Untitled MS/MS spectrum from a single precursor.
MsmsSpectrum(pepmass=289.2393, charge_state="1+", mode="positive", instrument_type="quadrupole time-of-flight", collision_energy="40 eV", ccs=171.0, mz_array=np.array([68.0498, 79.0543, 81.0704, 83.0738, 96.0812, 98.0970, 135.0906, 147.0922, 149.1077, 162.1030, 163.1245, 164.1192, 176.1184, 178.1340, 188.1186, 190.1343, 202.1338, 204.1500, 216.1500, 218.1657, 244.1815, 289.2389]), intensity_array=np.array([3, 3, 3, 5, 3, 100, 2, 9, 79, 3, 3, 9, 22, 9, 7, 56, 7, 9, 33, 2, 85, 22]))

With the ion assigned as [M+H]+, the free molecule has mass 289.2393 - 1.0073 = 288.2320.
10 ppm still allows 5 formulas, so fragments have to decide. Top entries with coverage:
C14H29FN4O -1.8 ppm, 47%
C17H28N4 +2.2 ppm, 99%
C16H33ClN2 -4.2 ppm, 24%
C14H32N4S -9.5 ppm, 25%
Fragment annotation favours C17H28N4, with a +2.2 ppm error and RDBE of 6.
Identify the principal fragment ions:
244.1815 C15H22N3+, loss of dimethylamine or ethylamine (C2H7N)
216.1500 C13H18N3+, loss of C4H11N
190.1343 C11H16N3+, loss of C6H13N
149.1077 C9H13N2+, loss of C8H16N2
98.0970 C6H12N+, loss of C11H17N3
Parts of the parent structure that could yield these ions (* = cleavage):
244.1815 *C1CCCN(c2nc(C)nc3c2CCCC3)CC1
149.1077 *c1nc(C)nc2c1CCCC2
Structure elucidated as Cc1nc2c(c(N3CCCC(N(C)C)CC3)n1)CCCC2; its formula is C17H28N4.
